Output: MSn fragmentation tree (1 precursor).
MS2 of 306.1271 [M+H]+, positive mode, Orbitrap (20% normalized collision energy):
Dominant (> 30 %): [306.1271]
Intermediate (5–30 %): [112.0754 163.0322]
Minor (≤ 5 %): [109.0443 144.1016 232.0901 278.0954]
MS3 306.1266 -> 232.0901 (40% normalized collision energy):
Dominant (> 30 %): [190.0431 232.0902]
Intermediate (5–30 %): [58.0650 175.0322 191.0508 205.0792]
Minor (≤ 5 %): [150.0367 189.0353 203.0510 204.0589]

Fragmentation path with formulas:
C15H20N3O2S+ -(C3H6O2)-> C12H14N3S+
Formula	C15H19N3O2S
Smiles	COCCCNC(=O)C1CN(c2nc3ccccc3s2)C1
